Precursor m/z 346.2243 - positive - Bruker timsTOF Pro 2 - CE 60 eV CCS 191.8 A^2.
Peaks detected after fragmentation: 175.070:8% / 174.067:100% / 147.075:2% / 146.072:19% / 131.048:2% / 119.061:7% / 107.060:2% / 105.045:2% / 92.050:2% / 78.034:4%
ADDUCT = [M+H]+
NEUTRAL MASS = 345.2165
PRECURSOR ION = C18H28N5O2+
FRAGMENTS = 174.067 C9H8N3O+, 146.072 C8H8N3+, 119.061 C7H7N2+, 78.034 C5H4N+
FORMULA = C18H27N5O2
RDBE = 8
GROUPS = amide; tertiary amine; morpholine; pyrazole; pyrimidine
SMILES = Cc1cc(C)n2ncc(C(=O)NCC3CN(CC(C)C)CCO3)c2n1
